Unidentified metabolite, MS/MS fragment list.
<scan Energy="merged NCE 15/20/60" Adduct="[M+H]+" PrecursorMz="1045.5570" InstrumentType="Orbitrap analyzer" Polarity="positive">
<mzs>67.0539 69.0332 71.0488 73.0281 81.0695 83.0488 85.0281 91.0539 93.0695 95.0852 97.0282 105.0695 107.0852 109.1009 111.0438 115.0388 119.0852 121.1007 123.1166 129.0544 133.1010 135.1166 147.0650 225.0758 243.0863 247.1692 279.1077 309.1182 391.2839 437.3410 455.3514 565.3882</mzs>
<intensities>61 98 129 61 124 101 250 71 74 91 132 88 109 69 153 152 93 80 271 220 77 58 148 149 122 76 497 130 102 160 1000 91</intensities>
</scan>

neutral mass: 1044.5505
precursor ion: C52H85O21+
fragments: 455.3514 C30H47O3+, 437.3410 C30H45O2+, 279.1077 C11H19O8+, 147.0650 C6H11O4+, 129.0544 C6H9O3+, 115.0388 C5H7O3+, 111.0438 C6H7O2+, 85.0281 C4H5O2+
formula: C52H84O21
rdbe: 11
class: Prenol lipids
np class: Terpenoids / Triterpenoids
groups: alcohol; glycoside; steroid-type tetracycle
smiles: CC(C)=CC1CC(C)(O)C2C3CCC4C5(C)CCC(OC6OCC(O)C(OC7OC(CO)C(O)C(O)C7OC7OCC(O)C(O)C7O)C6OC6OC(C)C(O)C(O)C6O)C(C)(C)C5CCC4(C)C34COC2(C4)O1
name: Jujuboside B
main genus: Ziziphus
